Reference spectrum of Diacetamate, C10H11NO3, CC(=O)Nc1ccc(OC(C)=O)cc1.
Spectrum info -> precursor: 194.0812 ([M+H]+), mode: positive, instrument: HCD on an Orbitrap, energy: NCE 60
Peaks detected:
{"ms2": [[43.0180,480],[65.0387,573],[82.0653,127],[92.0497,242],[93.0338,149],[93.0575,31],[109.0525,40],[110.0604,999],[111.0444,425]]}
